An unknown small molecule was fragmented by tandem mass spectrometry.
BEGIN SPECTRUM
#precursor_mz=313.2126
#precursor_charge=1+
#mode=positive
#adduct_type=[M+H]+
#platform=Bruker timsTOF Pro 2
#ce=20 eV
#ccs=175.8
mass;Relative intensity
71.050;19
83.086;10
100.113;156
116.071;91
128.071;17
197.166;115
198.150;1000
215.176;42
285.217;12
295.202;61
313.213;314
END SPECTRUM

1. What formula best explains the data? C16H28N2O4
2. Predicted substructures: amide
3. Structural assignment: C(C)(CCC)(CNC(=O)C1CCCO1)NC(=O)C1CCCO1
